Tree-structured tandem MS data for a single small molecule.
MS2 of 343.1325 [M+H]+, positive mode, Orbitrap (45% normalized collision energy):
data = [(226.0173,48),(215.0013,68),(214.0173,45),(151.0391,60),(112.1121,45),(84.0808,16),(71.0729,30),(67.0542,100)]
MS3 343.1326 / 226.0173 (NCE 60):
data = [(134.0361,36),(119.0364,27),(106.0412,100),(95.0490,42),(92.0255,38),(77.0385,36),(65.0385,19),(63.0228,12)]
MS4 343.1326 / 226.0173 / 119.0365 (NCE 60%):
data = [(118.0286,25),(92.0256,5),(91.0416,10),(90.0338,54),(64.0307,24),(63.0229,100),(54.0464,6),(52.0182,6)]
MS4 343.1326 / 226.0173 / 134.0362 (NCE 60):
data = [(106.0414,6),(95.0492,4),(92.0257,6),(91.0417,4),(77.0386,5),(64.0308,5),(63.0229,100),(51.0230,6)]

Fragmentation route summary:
C15H23N2O5S+, minus C6H15NO gives C9H8NO4S+, minus CH2NO2S gives C8H6O2+
Question: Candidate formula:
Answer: C15H22N2O5S
Question: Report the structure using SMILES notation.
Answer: COc1ccc(C(=O)O)c(S(=O)(=O)NCC2CC(N(C)C)C2)c1
